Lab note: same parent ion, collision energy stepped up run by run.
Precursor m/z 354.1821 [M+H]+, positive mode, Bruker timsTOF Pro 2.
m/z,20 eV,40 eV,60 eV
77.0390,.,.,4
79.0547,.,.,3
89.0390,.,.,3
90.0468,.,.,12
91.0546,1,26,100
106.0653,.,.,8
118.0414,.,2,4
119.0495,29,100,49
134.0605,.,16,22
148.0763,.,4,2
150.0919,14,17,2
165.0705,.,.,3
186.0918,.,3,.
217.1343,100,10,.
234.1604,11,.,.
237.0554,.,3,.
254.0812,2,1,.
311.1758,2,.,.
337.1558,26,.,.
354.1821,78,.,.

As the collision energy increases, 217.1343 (C13H17N2O+) gives way to 91.0546 (C7H7+) as the dominant ion.
Provide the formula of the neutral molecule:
C20H23N3O3
Best-matching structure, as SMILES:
O(Cc1cccc(C(=O)N(C)C2CCNC2)c1)c1ccccc1C(N)=O
